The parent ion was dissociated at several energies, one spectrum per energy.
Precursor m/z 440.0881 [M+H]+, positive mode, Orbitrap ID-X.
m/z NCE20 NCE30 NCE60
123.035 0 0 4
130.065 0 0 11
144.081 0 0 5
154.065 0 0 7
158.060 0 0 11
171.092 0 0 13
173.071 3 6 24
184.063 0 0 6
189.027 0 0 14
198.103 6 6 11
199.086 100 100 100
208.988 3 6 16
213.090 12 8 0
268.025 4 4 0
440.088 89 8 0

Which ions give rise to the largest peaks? 208.988 C7H4F3O2S+, 199.086 C12H11N2O+, 198.103 C12H12N3+, 173.071 C10H9N2O+, 171.092 C11H11N2+. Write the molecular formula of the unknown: C19H16F3N3O4S. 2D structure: O=c1ccc(-c2ccccc2)nn1CCNS(=O)(=O)c1ccc(OC(F)(F)F)cc1.
